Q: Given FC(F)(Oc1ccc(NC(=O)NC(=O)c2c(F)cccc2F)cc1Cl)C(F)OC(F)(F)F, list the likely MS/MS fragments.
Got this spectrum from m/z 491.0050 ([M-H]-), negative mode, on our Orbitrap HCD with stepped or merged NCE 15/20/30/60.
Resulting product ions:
m (5–30 %): 41.9981 [CNO-] 93.0143 [C6H2F-] 113.0204 [C6H3F2-] 140.9984 156.0260 162.9820 [C3F5O2-] 165.9935 307.9902 332.9863 491.0027 [C17H8ClF8N2O4-]. s (> 30 %): 84.9902 [CF3O-] 305.0120 [C9H7ClF5N2O2-] 470.9973 [C17H7ClF7N2O4-].
